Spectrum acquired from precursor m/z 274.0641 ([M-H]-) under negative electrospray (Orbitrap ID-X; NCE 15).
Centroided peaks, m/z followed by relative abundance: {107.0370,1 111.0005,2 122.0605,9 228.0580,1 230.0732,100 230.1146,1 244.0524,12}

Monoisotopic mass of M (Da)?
275.0713
Identify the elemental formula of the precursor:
C15H13ClNO2-
Major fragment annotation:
244.0524 C14H11ClNO-; 230.0732 C14H13ClN-; 122.0605 C7H8NO-
Interpret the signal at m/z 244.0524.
C14H11ClNO-
Which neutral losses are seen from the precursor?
CH2O (formaldehyde) to 244.0524, CO2 (carbon dioxide) to 230.0732
Formula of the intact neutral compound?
C15H14ClNO2
RDBE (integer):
9
Which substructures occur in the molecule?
carboxylic acid; aniline nitrogen; benzene ring; aryl chloride
SMILES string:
Cc1ccccc1NC(C(=O)O)c1ccc(Cl)cc1
